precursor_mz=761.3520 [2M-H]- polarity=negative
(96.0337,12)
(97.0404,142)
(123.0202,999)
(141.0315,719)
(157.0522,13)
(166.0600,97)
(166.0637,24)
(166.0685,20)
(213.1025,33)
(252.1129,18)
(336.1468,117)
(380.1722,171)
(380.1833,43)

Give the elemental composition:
C20H23N5O3
Identify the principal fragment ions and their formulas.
380.1722 C20H22N5O3-, 123.0202 C5H3N2O2-, 97.0404 C4H5N2O-
How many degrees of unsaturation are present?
12
Suggested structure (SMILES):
Cc1c(C2COCCN2C(=O)c2[nH]nc(C)c2O)c(C)nn1-c1ccccc1
Instrument:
Bruker timsTOF Pro 2
Energy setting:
60 eV
Collision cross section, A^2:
266.3
